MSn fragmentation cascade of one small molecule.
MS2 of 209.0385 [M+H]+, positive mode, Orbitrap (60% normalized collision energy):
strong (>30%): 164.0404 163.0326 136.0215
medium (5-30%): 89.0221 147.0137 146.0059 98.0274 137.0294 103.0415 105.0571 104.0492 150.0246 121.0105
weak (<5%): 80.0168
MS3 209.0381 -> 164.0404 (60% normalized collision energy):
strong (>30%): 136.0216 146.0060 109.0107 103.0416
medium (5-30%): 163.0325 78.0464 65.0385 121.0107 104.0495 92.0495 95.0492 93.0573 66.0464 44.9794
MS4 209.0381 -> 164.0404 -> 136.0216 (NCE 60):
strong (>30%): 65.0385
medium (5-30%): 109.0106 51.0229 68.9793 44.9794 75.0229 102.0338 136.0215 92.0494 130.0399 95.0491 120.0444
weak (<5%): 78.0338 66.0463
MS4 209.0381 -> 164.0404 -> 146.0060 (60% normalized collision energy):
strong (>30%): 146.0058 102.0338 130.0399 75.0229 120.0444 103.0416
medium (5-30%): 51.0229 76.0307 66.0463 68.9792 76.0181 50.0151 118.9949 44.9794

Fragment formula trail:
C9H9N2O2S+ -(CHO2)-> C8H8N2S+ -(CH2N)-> C7H6NS+
C9H9N2O2S+ -(CHO2)-> C8H8N2S+ -(H4N)-> C8H4NS+
1. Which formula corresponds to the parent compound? C9H8N2O2S
2. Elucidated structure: Nc1nc2ccc(CC(=O)O)cc2s1
